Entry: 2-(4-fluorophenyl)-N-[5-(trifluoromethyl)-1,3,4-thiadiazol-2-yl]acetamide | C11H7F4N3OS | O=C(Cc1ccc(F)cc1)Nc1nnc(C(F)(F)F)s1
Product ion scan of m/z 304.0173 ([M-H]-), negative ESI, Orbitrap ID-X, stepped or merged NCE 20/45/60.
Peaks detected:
41.0143 <3>,
57.9754 <72>,
72.9864 <6>,
109.0019 <9>,
112.9679 <5>,
135.0253 <7> C8H4FO-,
167.9845 <73> C3HF3N3S-,
177.0470 <16>,
304.0164 <100> C11H6F4N3OS-
